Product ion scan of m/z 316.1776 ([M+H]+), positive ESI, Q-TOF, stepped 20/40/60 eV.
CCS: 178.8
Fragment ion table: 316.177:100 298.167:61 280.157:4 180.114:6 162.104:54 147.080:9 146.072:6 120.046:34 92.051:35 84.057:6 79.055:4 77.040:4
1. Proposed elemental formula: C16H21N5O2
2. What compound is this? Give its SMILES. Cc1cncc(C(=O)NCC2CC(c3nncn3C)CC2O)c1
